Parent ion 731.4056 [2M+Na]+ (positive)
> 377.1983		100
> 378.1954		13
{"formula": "C17H30N4O2S", "fragments": "377.1983 C17H30N4NaO2S+", "instrument": "Bruker timsTOF Pro 2", "collision_energy": "40 eV", "ccs": "290.7"}
